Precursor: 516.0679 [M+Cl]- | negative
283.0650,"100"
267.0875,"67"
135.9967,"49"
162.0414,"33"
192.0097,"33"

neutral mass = 481.0975
formula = C23H20ClN5O3S
smiles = COc1ccc(NC(=O)CSc2nc3nccnc3c(=O)n2Cc2ccc(C)cc2)cc1Cl
instrument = Orbitrap ID-X
collision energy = NCE 60%
